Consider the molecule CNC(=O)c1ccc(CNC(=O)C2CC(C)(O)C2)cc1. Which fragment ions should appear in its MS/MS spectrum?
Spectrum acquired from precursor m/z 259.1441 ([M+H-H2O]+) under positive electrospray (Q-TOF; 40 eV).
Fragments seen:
<pre>
120.0812[100]
107.0494[7]
118.0414[6]
148.0762[6]
91.0541[5]
90.0473[4]
77.0394[4]
</pre>
